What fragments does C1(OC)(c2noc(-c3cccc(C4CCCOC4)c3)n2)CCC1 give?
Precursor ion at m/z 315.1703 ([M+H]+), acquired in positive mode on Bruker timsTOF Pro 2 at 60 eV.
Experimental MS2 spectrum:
```
91.0553;100 C7H7+
128.0629;51 C10H8+
115.0552;34 C9H7+
105.0708;33 C8H9+
119.0506;28 C8H7O+
117.0710;18 C9H9+
189.0924;17
85.0659;13 C5H9O+
127.0555;11 C10H7+
103.0552;11 C8H7+
77.0398;10 C6H5+
71.0501;7 C4H7O+
```
CCS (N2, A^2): 178.0
